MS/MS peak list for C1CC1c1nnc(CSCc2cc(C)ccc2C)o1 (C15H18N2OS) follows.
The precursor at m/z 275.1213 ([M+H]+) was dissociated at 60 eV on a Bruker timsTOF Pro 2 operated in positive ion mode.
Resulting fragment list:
peakList <- data.frame(mz = c(77.0387, 91.0544, 103.0544, 104.0623, 115.0546, 117.0703, 119.0857),
  intensity = c(324, 1000, 236, 280, 122, 195, 571))
Ion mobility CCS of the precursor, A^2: 159.8
